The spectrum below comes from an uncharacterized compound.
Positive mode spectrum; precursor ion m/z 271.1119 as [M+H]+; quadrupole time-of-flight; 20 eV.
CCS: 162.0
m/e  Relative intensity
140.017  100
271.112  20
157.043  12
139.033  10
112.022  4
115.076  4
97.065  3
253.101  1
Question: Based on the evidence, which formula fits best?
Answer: C12H18N2O3S
Question: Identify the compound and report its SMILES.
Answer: CC(C)(CCC(=O)O)NC(=O)CCc1cscn1
